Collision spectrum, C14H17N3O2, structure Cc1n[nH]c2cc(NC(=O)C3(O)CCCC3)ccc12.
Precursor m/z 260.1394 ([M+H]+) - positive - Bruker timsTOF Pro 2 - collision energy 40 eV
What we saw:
95.050 (21, C6H7O+), 107.061 (12), 132.070 (14, C8H8N2+), 133.041 (13), 146.075 (14), 148.088 (51, C8H10N3+), 174.067 (79, C9H8N3O+), 214.135 (100, C13H16N3+)
